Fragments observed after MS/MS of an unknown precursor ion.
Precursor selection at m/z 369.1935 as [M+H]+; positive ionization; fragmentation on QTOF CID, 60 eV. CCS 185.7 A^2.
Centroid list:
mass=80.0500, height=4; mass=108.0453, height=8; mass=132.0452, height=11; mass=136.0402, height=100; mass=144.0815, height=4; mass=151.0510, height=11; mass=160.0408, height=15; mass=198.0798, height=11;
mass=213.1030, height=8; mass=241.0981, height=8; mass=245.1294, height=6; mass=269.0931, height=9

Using [M+H]+, the arithmetic 369.1935 - 1.0073 gives 368.1862 Da for M.
Filtering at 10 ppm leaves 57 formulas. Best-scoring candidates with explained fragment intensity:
C13H24N10OS +1.9 ppm, 100%
C20H24N4O3 +3.8 ppm, 100%
C17H28N4O3S -5.4 ppm, 86%
C15H25ClN8O +6.1 ppm, 96%
C14H25N8O2P +6.6 ppm, 96%
Rather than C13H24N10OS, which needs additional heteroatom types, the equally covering C20H24N4O3 is selected (+3.8 ppm, RDBE 11).
Product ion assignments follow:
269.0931 C15H13N2O3+, loss of C5H12N2
198.0798 C12H10N2O+, loss of C8H15N2O2
160.0408 C9H6NO2+, loss of C11H19N3O
151.0510 C7H7N2O2+, loss of C13H18N2O
136.0402 C7H6NO2+, loss of C13H19N3O
132.0452 C8H6NO+, loss of C12H19N3O2
108.0453 C6H6NO+, loss of C14H19N3O2
Record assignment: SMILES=O=C(c1cc(NC(=O)c2cc(C(N)=O)cn2C)ccc1C)N1CCCCC1; formula=C20H24N4O3
Isomeric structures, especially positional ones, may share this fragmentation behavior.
